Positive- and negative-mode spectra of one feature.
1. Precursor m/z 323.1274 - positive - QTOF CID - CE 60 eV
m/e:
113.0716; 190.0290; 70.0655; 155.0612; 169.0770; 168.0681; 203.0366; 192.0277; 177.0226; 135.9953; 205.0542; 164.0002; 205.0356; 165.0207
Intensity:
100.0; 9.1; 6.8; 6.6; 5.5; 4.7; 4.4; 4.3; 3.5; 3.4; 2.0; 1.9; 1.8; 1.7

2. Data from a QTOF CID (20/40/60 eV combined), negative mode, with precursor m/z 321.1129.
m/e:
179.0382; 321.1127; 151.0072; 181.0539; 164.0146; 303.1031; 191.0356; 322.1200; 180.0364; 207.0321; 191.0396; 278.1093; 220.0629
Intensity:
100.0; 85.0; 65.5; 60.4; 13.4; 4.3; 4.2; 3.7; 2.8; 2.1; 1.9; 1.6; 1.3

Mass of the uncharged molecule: 322.1201 from 323.1274 as [M+H]+, 322.1202 from 321.1129 as [M-H]-.
{"formula": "C15H19ClN4O2", "fragments": "from the [M-H]- precursor, 303.1031 C15H16ClN4O-; 181.0539 C9H10ClN2-; 179.0382 C9H8ClN2-; 151.0072 C7H4ClN2-", "smiles": "O=C(CN1CCCNC1=O)Nc1cc(Cl)ccc1NC1CC1"}
